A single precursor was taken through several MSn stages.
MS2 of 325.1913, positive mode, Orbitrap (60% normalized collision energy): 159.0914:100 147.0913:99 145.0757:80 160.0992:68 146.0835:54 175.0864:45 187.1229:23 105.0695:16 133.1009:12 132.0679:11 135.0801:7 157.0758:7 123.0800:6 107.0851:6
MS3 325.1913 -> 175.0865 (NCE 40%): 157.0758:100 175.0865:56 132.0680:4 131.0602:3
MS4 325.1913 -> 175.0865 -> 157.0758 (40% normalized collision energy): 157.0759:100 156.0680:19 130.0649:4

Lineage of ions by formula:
C20H25N2O2+ -(C10H14O)-> C10H11N2O+ -(H2O)-> C10H9N2+
Question: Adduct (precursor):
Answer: [M+H]+
Question: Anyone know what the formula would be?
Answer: C20H24N2O2
Question: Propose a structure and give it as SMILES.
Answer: CCc1nc2ccccc2n1CC(O)COc1ccc(C)c(C)c1
